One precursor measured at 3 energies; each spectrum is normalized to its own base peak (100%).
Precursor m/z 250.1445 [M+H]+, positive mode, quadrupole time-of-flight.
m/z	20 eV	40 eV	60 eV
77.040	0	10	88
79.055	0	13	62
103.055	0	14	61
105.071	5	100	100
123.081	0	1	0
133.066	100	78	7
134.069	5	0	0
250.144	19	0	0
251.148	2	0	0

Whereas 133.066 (C9H9O+) is the most intense fragment under gentle conditions, 105.071 (C8H9+) prevails under harsh ones.
1. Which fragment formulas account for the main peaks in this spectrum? 133.066 C9H9O+; 105.071 C8H9+; 103.055 C8H7+; 77.040 C6H5+
2. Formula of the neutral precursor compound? C14H19NO3
3. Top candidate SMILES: Cc1cc(C)cc(C(=O)NCC2COCC2O)c1
